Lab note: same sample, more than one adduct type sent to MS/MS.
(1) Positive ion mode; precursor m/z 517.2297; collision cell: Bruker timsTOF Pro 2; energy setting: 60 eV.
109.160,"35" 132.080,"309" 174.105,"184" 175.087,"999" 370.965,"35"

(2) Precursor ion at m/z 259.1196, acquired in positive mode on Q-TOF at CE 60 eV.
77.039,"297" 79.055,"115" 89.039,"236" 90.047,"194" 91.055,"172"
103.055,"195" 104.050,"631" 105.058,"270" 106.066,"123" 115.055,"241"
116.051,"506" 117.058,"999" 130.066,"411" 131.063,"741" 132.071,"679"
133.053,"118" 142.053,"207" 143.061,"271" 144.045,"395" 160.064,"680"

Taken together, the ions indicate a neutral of 258.1112 from 517.2297 as [2M+H]+, 258.1123 from 259.1196 as [M+H]+.
{"formula": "C13H14N4O2", "fragments": "from the [2M+H]+ precursor, 175.087 C10H11N2O+; 132.080 C9H10N+", "smiles": "Cc1nc(CNc2cccc3c2CCNC3=O)no1", "name": "5-{[(5-methyl-1,2,4-oxadiazol-3-yl)methyl]amino}-1,2,3,4-tetrahydroisoquinolin-1-one"}
